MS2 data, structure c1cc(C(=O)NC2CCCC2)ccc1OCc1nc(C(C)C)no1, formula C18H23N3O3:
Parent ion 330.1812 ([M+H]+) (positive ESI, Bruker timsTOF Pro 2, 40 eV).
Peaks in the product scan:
ms2 = [(77.039, 18, "C6H5+"), (79.054, 29, "C6H7+"), (83.024, 6, "C3H3N2O+"), (103.018, 37, "C7H3O+"), (107.049, 74, "C7H7O+"), (120.045, 33, "C7H6NO+"), (121.028, 23, "C7H5O2+"), (122.060, 15, "C7H8NO+"), (126.079, 11, "C6H10N2O+"), (133.029, 20, "C8H5O2+"), (138.055, 6, "C7H8NO2+"), (150.055, 100, "C8H8NO2+"), (160.113, 12, "C11H14N+"), (188.107, 5, "C12H14NO+"), (203.045, 19, "C10H7N2O3+"), (245.092, 16, "C13H13N2O3+")]
CCS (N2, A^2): 191.8
